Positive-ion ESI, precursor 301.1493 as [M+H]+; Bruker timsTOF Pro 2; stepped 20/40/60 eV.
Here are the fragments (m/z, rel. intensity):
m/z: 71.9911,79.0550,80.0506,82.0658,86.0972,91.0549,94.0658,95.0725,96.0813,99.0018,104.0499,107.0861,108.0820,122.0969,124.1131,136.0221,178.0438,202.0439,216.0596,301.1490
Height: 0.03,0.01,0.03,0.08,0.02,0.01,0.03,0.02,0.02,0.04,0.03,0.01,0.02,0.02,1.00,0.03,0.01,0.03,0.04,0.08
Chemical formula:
C16H20N4S
Q: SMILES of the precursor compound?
C1CC1N1CC(Nc2nc(-c3ccccc3)ns2)CC1C
